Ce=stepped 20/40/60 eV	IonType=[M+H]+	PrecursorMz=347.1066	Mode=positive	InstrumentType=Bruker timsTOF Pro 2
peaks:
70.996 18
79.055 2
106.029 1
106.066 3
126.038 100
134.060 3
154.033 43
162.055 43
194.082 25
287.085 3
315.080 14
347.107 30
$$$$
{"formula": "C17H18N2O4S", "smiles": "CCc1nc(CC(=O)N2CCOc3c(C(=O)OC)cccc32)cs1"}
